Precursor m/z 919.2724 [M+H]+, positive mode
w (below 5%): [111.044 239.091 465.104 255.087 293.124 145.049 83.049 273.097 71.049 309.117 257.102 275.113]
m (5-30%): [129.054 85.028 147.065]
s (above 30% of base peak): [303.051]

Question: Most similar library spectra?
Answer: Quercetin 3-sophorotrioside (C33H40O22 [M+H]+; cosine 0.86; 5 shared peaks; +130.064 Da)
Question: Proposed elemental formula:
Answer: C39H50O25
Question: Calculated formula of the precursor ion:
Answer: C39H51O25+
Question: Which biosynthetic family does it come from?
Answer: Shikimates and Phenylpropanoids > Flavonoids
Question: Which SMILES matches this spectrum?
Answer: CC1OC(OCC2OC(Oc3c(-c4ccc(O)c(O)c4)oc4cc(O)cc(O)c4c3=O)C(OC3OC(C)C(O)C(OC4OC(CO)C(O)C(O)C4O)C3O)C(O)C2O)C(O)C(O)C1O
Question: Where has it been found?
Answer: Monteverdia aquifolia
Question: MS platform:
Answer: Orbitrap ID-X
Question: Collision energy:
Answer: NCE 20%
